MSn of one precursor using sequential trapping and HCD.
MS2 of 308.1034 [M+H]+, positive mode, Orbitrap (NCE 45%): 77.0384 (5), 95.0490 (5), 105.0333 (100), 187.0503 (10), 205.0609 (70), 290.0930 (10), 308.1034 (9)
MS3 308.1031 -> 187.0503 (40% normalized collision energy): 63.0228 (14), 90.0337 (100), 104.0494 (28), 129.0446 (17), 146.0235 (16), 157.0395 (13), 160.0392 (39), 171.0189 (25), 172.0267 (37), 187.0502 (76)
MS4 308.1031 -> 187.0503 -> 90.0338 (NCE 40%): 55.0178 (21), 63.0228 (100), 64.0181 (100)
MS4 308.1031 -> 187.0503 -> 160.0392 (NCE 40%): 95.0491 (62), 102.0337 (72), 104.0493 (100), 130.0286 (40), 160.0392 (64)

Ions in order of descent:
C17H14N3O3+ -(C7H7NO)-> C10H7N2O2+ -(C4H3NO2)-> C6H4N+
C17H14N3O3+ -(C7H7NO)-> C10H7N2O2+ -(CHN)-> C9H6NO2+
Assigned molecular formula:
C17H13N3O3
Structure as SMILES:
c1(C(=O)Nc2nc(C)c3cc4c(cc3n2)OCO4)ccccc1
